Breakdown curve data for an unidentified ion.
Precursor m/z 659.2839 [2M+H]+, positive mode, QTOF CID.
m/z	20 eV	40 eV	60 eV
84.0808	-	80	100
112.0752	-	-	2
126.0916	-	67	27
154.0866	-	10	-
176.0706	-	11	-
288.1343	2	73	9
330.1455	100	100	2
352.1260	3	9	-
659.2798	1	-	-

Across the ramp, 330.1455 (C17H20N3O4+) is the base peak at the low end and 84.0808 (C5H10N+) at the high end.
Question: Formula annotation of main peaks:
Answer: 330.1455 C17H20N3O4+; 288.1343 C15H18N3O3+; 126.0916 C7H12NO+; 84.0808 C5H10N+
Question: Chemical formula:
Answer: C17H19N3O4
Question: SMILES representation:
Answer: CC(=O)N1CCC(C)(c2nc(-c3ccc4c(c3)OCCO4)no2)C1
